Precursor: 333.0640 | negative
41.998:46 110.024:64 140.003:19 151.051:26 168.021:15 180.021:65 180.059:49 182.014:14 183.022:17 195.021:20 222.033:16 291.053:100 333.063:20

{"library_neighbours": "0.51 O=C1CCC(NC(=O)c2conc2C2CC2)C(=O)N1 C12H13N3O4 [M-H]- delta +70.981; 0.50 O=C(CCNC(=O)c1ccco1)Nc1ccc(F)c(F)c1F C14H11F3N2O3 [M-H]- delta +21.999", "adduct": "[M-H]-", "neutral_mass": "334.0720", "formula": "C16H15ClN2O4", "fragments": "291.053 C14H12ClN2O3-, 180.021 C9H7ClNO-, 151.051 C7H7N2O2-, 110.024 C5H4NO2-, 41.998 CNO-", "diagnostic_ions": "41.998 = cyanate", "groups": "amide, lactam, benzene ring, furan, aryl chloride", "smiles": "O=C(NCCN1Cc2cc(Cl)ccc2OCC1=O)c1ccoc1", "instrument": "Orbitrap ID-X", "collision_energy": "NCE 20/30/60 merged"}
